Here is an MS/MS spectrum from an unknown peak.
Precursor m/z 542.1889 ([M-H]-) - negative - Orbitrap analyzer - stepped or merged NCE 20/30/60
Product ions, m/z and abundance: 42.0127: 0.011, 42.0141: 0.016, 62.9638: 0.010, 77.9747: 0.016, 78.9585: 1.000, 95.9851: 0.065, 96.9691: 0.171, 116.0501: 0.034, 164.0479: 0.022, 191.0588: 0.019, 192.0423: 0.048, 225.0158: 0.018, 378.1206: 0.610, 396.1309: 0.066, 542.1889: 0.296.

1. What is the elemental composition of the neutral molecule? C23H34N3O10P
2. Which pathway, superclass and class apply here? Amino acids and Peptides / Small peptides / Dipeptides
3. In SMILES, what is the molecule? CC(C)CC(NP(=O)(O)OC1OC(C)C(O)C(O)C1O)C(=O)NC(Cc1c[nH]c2ccccc12)C(=O)O
4. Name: phosphoramidon
